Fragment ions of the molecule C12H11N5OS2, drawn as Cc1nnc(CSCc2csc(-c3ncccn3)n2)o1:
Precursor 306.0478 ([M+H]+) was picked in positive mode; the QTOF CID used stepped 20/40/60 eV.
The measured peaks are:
- s [above 30% of base peak]: 176.028 [C8H6N3S+]	208.001 [C8H6N3S2+]	306.049 [C12H12N5OS2+]
- m [5-30%]: 70.996	106.041	164.028 [C7H6N3S+]
- w [below 5%]: 178.044 [C8H8N3S+]
Collision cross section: 161.3
